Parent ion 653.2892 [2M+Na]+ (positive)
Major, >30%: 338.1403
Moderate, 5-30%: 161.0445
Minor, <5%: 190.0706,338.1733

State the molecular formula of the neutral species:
C16H18FN5O
MS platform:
Bruker timsTOF Pro 2
Collision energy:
60 eV
Collision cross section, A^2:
255.1
